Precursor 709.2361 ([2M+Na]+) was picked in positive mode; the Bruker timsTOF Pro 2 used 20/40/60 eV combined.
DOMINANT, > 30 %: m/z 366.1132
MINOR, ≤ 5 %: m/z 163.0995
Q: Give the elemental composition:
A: C16H19F2NO5
Q: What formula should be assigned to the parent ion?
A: C32H38F4N2NaO10+
Q: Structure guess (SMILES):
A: CC(C)C(Oc1ccc(F)cc1F)C(=O)N1CCOC(C(=O)O)C1
